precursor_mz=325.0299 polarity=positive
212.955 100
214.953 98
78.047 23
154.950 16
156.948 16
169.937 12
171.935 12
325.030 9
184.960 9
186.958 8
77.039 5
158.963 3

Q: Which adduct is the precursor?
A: [M+H]+
Q: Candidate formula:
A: C12H13BrN4O2
Q: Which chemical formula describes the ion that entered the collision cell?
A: C12H14BrN4O2+
Q: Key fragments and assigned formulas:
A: 212.955 C8H6BrO2+, 184.960 C7H6BrO+, 154.950 C6H4Br+, 78.047 C6H6+, 77.039 C6H5+
Q: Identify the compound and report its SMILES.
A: COc1ccc(C(=O)NCc2ncnn2C)cc1Br
Q: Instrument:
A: Bruker timsTOF Pro 2
Q: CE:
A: stepped 20/40/60 eV
Q: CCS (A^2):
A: 169.1
